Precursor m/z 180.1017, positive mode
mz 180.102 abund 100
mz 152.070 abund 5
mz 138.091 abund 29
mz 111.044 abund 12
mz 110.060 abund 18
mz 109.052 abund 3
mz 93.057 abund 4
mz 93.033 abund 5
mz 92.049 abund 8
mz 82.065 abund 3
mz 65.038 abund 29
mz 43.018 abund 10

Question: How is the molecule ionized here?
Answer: [M+H]+
Question: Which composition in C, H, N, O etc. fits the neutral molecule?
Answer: C10H13NO2
Question: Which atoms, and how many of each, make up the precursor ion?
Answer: C10H14NO2+
Question: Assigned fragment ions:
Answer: 138.091 C8H12NO+, 110.060 C6H8NO+, 92.049 C6H6N+, 65.038 C5H5+, 43.018 C2H3O+
Question: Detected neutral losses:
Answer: C2H2O (ketene) to 138.091
Question: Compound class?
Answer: Anilides
Question: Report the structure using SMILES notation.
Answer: CCOc1ccc(NC(C)=O)cc1
Question: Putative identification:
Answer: phenacetin
Question: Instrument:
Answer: Orbitrap ID-X
Question: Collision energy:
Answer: NCE 15/20/30/60 merged
